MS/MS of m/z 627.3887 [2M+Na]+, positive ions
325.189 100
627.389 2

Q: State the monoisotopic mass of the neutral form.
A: 302.1994
Q: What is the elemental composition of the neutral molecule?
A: C18H26N2O2
Q: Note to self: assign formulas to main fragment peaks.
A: 325.189 C18H26N2NaO2+
Q: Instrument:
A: Bruker timsTOF Pro 2
Q: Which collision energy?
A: 20 eV
Q: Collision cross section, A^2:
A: 253.3
